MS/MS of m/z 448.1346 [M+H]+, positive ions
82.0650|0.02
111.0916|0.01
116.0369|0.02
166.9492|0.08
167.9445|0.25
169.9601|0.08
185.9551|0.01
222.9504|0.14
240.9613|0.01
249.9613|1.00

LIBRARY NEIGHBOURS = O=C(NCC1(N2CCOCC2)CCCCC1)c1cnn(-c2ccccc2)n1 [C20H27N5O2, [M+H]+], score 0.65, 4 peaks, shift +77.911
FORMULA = C20H26BrN5O2
RDBE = 10
GROUPS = amide, benzene ring, piperidine, aryl bromide
SMILES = CCCC(C)NC(=O)C1CCCN(C(=O)c2ccc(Br)cc2-n2cncn2)C1
INSTRUMENT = Orbitrap ID-X
COLLISION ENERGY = NCE 60
